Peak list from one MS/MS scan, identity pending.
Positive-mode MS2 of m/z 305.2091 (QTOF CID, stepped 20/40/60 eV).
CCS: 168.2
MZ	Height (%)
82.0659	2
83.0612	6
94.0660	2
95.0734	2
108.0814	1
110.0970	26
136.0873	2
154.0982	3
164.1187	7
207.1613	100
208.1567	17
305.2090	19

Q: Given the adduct [M+H]+, what is the neutral mass? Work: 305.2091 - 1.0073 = 304.2018 Da.
Q: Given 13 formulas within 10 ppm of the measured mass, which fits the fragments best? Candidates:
C12H25FN6O2 -1.6 ppm, 94%
C15H24N6O +2.2 ppm, 100%
C13H29N4O2P -3.3 ppm, 94%
C14H29ClN4O -3.8 ppm, 31%
C12H28N6OS -8.9 ppm, 25%
C15H24N6O accounts for the largest share of fragment intensity and is selected (+2.2 ppm, RDBE 7).
MS2 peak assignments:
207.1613 C11H19N4+, loss of C4H6N2O
164.1187 C9H14N3+, loss of C6H11N3O
110.0970 C7H12N+, loss of C8H13N5O
83.0612 C4H7N2+, loss of C11H18N4O
Explained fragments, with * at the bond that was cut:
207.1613 *CN1CCCC(Cn2nc(C)nc2C)C1
110.0970 *CC1CCCN(C*)C1
ID: CCc1noc(CN2CCCC(Cn3nc(C)nc3C)C2)n1  FORMULA: C15H24N6O
